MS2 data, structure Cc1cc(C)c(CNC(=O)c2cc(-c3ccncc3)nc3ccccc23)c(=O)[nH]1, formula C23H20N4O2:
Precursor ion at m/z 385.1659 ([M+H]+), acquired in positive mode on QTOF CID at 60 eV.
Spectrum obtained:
n;m/z;INTENSITY;assignment
1;93.058;3;C6H7N+
2;108.081;11;C7H10N+
3;128.050;4;C9H6N+
4;136.076;18;C8H10NO+
5;179.073;2;
6;180.081;5;
7;205.076;34;C14H9N2+
8;206.084;34;C14H10N2+
9;207.091;23;C14H11N2+
10;222.103;12;C14H12N3+
11;223.087;5;
12;232.088;22;C15H10N3+
13;250.098;100;C15H12N3O+
Ion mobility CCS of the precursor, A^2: 200.2
